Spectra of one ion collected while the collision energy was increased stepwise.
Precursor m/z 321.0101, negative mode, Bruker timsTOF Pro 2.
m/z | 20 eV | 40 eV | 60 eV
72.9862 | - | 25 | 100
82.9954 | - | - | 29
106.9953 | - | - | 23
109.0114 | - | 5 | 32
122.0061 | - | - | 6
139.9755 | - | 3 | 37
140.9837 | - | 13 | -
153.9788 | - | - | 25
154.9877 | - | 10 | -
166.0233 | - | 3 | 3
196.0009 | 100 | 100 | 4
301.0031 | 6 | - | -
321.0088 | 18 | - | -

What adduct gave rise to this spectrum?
[M-H]-
Proposed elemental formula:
C10H9F3N4OS2
Candidate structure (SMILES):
Cc1ccsc1-c1nsc(NC(=O)NCC(F)(F)F)n1
